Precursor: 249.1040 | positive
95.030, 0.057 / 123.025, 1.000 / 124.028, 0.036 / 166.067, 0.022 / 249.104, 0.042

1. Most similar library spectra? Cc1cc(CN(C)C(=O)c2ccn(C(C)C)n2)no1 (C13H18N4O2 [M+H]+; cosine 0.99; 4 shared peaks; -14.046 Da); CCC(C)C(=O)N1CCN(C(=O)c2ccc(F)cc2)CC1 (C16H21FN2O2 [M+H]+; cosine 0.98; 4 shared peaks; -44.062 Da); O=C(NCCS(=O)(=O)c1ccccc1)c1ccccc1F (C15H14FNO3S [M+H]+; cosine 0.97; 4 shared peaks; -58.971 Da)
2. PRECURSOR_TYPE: [M+H]+
3. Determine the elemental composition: C13H13FN2O2
4. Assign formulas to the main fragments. 123.025 C7H4FO+; 95.030 C6H4F+
5. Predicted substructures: amide, benzene ring, aryl fluoride
6. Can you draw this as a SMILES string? Cc1cc(CN(C)C(=O)c2cccc(F)c2)no1
7. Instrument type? Bruker timsTOF Pro 2
8. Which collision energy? 20 eV
9. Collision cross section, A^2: 152.7
